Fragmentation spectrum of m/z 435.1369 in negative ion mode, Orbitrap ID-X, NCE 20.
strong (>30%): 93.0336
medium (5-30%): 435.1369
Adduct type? [M-H]-. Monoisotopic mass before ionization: 436.1457. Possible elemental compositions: C19H22ClF5N4 (-2.6 ppm), C10H24ClF2N10O3P (+3.4 ppm), C24H24N2O4S (-3.4 ppm), C19H27ClF6S (+3.6 ppm), C18H22FN6O4P (+4.0 ppm); 120 CHNOPSFCl formulas within 5 ppm. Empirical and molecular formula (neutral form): C24H24N2O4S. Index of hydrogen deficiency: 14. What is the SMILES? O=C(c1ccccc1)N1CCCc2cc(NS(=O)(=O)CCOc3ccccc3)ccc21.
